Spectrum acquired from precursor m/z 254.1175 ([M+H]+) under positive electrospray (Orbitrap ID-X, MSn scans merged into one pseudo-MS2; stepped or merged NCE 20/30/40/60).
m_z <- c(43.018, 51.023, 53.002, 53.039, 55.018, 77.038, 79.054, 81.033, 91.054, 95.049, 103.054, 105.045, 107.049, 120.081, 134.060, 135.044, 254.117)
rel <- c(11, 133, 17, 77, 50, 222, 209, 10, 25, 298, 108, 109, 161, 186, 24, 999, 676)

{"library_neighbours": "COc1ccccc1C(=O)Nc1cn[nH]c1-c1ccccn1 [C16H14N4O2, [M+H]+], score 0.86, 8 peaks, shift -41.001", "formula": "C16H15NO2", "smiles": "Cc1ccc(C2=NC(c3ccccc3)CO2)c(O)c1"}
